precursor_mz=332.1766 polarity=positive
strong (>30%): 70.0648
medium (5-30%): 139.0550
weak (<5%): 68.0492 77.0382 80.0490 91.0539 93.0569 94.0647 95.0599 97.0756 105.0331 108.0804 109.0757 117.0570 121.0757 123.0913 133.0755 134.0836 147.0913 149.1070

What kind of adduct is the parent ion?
[M+H]+
Formula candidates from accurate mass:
C8H20F3N9O2 (+0.4 ppm), C18H22FN3O2 (-0.9 ppm), C20H26ClNO (-2.9 ppm); 17 CHNOPSFCl formulas within 5 ppm
Formula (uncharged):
C18H22FN3O2
Major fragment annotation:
149.1070 C9H13N2+; 139.0550 C8H8FO+; 70.0648 C4H8N+
How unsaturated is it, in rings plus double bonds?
9
Please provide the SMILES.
COc1ccc(CC(=O)N2CCCC2c2c(C)n[nH]c2C)cc1F
Which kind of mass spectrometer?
Orbitrap ID-X
Which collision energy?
NCE 60%
